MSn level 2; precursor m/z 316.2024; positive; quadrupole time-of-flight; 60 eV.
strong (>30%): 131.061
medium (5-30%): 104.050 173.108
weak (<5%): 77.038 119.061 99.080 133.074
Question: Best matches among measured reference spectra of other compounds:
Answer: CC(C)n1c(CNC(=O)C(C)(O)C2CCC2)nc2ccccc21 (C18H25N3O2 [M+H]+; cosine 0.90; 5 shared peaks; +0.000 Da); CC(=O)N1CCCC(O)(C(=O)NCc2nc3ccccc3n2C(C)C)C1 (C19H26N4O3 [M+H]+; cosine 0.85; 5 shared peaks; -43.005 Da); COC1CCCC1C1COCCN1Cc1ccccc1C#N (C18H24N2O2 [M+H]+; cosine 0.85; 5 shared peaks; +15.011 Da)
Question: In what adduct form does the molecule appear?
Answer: [M+H]+
Question: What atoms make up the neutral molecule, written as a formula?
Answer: C18H25N3O2
Question: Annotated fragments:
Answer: 173.108 C11H13N2+, 131.061 C8H7N2+, 77.038 C6H5+
Question: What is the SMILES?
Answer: CC1OCCCC1C(=O)NCc1nc2ccccc2n1C(C)C
